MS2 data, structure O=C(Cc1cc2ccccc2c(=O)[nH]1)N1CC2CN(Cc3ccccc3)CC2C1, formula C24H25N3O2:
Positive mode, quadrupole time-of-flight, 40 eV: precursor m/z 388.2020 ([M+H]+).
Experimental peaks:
strong (>30%): 91.0545 [C7H7+] 113.1077 [C6H13N2+] 186.0556 [C11H8NO2+] 203.1550 [C13H19N2+] 248.1074 276.1027
medium (5-30%): 111.0918 [C6H11N2+] 158.0607 [C10H8NO+]
Ion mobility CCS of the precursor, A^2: 189.6
